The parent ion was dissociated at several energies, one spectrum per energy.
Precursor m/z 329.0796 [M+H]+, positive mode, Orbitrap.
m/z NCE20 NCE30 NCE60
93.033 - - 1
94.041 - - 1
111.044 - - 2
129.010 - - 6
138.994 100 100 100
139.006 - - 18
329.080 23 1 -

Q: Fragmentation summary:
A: 138.994 C7H4ClO+
Q: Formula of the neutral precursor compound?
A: C16H13ClN4O2
Q: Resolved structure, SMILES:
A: COc1ccc(-c2nc(N)n(C(=O)c3ccccc3Cl)n2)cc1
